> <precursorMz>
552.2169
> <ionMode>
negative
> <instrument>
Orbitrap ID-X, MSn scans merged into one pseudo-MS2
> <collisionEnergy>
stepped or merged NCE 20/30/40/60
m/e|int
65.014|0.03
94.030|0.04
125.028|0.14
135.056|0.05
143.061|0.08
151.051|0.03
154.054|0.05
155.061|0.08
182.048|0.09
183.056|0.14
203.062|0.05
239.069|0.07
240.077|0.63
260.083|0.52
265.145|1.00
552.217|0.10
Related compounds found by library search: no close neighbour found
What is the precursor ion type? [M-H]-
Formula: C30H28FN7O3
Likely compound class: Ethers
Compound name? Rebastinib
Predicted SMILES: Fc1cc(Oc2ccnc(C(=O)NC)c2)ccc1NC(=O)Nc1cc(C(C)(C)C)nn1-c1ccc2ncccc2c1
